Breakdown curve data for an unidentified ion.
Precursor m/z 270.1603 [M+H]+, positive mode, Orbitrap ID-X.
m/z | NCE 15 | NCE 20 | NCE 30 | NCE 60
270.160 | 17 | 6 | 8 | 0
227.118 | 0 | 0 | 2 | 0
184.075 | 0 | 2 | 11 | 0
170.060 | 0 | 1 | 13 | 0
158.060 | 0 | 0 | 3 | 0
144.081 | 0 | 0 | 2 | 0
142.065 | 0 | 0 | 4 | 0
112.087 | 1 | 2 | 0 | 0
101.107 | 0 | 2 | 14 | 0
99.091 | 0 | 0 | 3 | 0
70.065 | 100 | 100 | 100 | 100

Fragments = 184.075 C12H10NO+; 170.060 C11H8NO+; 70.065 C4H8N+
Formula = C16H19N3O
Smiles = c1ccc2c(c1)CCC2Cc1nc(C2CCCN2)no1
